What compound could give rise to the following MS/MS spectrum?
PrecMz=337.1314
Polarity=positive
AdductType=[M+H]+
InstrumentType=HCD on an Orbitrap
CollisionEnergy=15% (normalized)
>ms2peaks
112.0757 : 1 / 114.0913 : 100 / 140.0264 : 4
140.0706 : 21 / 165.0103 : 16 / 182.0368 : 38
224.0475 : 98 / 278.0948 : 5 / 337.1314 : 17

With [M+H]+ as the ion type, we get M = 337.1314 - 1.0073 = 336.1241.
Mass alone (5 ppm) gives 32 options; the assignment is C17H21ClN2O3, error +0.2 ppm, RDBE 8.
So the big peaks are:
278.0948 C15H17ClNO2+, loss of C2H5NO
224.0475 C11H11ClNO2+, loss of C6H11NO
182.0368 C9H9ClNO+, loss of C8H13NO2
165.0103 C9H6ClO+, loss of C8H16N2O2
140.0706 C7H10NO2+, loss of C10H12ClNO
140.0264 C7H7ClN+, loss of C10H15NO3
114.0913 C6H12NO+, loss of C11H10ClNO2
Possible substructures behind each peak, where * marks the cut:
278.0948 *C(CC(=O)N1CCOCC12CC2)c1ccc(Cl)cc1
224.0475 *C(=O)CC(NC(C)=O)c1ccc(Cl)cc1
182.0368 *C(NC(C)=O)c1ccc(Cl)cc1
165.0103 *C(=O)CC(*)c1ccc(Cl)cc1
Hence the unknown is CC(=O)NC(CC(=O)N1CCOCC12CC2)c1ccc(Cl)cc1, corresponding to C17H21ClN2O3.
